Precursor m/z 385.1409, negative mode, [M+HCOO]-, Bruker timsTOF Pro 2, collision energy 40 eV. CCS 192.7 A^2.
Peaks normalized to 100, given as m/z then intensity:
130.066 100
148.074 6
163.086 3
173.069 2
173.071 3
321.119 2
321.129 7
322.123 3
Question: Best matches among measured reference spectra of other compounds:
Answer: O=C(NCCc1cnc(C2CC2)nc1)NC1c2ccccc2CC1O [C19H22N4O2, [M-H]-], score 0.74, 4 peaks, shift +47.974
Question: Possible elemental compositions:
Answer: C19H20N2O4 (+1.1 ppm), C20H21FN2S (+5.1 ppm), C13H22F2N2O6 (-5.6 ppm), C11H22ClF5N4 (-7.7 ppm), C12H25N2O7P (+8.1 ppm); 62 CHNOPSFCl formulas within 10 ppm
Question: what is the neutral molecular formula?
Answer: C19H20N2O4
Question: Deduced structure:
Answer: O=C(NCCc1ccc2c(c1)OCO2)NC1c2ccccc2CC1O
